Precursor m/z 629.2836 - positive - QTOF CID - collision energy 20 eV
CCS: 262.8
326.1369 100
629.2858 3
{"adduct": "[2M+Na]+", "formula": "C17H21NO4"}
